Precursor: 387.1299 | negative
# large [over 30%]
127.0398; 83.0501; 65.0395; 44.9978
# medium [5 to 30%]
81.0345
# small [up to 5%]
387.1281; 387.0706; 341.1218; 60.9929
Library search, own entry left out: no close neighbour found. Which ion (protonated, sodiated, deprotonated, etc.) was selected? [M+HCOO]-. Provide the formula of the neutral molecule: C16H22O8. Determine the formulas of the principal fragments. 127.0398 C6H7O3-, 65.0395 C5H5-, 44.9978 CHO2-. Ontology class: Carboxylic acids and derivatives / Tricarboxylic acids and derivatives. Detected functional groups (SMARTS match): ester; lactone; alcohol. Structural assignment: CC(=O)OC(C)C(C=CC(O)C(O)C1CC=CC(=O)O1)OC(C)=O. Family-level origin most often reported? Lamiaceae. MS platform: Orbitrap ID-X, MSn scans merged into one pseudo-MS2. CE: merged NCE 15/20/40/60.
